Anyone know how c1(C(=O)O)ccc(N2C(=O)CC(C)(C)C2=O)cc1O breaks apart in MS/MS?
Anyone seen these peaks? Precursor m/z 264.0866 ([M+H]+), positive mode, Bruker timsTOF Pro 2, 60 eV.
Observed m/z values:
68.051:135,77.040:113,80.050:64,92.051:120,93.034:64,96.045:1000,105.034:114,115.055:74,117.057:144,124.040:647,131.035:64,148.040:148,160.040:275,164.032:65,177.044:306,184.039:68
